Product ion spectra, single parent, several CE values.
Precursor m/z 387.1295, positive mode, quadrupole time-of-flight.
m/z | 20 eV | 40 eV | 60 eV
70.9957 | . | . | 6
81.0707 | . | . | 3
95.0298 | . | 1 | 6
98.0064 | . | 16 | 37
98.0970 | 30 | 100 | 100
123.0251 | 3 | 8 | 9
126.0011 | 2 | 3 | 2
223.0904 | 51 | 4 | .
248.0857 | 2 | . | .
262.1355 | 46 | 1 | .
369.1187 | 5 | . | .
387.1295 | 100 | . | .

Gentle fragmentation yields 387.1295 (C19H20FN4O2S+) as the main ion, while stronger fragmentation makes 98.0970 (C6H12N+) the main ion.
1. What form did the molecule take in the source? [M+H]+
2. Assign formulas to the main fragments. 262.1355 C14H17FN3O+; 223.0904 C11H15N2OS+; 98.0970 C6H12N+; 98.0064 C4H4NS+
3. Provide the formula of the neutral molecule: C19H19FN4O2S
4. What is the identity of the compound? 1-{2-[5-(4-fluorophenyl)-1,2,4-oxadiazol-3-yl]azepan-1-yl}-2-(1,3-thiazol-4-yl)ethan-1-one
5. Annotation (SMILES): o1nc(C2CCCCCN2C(=O)Cc2cscn2)nc1-c1ccc(F)cc1
